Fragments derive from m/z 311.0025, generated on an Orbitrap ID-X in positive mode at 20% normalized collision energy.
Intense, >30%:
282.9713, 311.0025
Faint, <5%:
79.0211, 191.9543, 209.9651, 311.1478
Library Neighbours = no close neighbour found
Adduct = [M+H]+
Formula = C12H11BrN2O3
Smiles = CCOC(=O)c1cnc2ccc(OC)nc2c1Br
Name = Ethyl 4-bromo-6-methoxy-1,5-naphthyridine-3-carboxylate
